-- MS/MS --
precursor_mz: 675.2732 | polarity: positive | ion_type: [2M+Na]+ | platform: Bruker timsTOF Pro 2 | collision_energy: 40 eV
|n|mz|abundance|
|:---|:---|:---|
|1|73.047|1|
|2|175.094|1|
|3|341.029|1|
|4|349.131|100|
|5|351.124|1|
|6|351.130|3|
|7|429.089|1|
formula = C14H22N4O3S
precursor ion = C28H44N8NaO6S2+
